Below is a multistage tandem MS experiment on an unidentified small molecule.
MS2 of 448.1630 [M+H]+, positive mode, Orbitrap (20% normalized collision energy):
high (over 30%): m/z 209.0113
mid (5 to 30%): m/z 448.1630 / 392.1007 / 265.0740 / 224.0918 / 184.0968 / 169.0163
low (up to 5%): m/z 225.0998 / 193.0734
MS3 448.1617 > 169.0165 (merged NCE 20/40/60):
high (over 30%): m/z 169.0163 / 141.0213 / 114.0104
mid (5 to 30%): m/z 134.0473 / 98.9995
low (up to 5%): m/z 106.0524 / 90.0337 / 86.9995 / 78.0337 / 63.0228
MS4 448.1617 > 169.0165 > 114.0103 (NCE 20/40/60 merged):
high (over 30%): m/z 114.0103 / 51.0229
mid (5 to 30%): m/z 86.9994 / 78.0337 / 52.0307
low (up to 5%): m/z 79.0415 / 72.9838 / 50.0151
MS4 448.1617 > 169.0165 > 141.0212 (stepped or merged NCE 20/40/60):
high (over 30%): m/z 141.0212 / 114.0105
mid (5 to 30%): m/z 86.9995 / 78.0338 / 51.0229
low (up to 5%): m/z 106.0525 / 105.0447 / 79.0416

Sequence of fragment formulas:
C22H27ClN3O5+ -(C15H21NO4)-> C7H6ClN2O+ -(C2HNO)-> C5H5ClN+
C22H27ClN3O5+ -(C15H21NO4)-> C7H6ClN2O+ -(CO)-> C6H6ClN2+
Give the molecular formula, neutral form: C22H26ClN3O5
In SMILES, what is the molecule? COc1cc(NC(=O)Cn2c3ccc(Cl)cc3c(=O)n2C(C)(C)C)cc(OC)c1OC
